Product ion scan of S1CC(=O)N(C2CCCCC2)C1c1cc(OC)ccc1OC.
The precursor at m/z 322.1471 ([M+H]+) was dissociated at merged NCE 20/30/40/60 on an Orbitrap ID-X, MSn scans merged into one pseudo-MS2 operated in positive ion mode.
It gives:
mz:
80.0493, 104.0162, 108.0442, 136.0392, 137.0595, 151.0625, 151.0752, 166.0861, 186.0946, 240.0689, 248.1644, 322.1472
RA:
294, 483, 339, 788, 204, 415, 332, 999, 184, 915, 315, 426
annotation:
C5H6N+, C3H6NOS+, C6H6NO+, -, C8H9O2+, -, C9H11O2+, C9H12NO2+, C9H16NOS+, C11H14NO3S+, C15H22NO2+, C17H24NO3S+
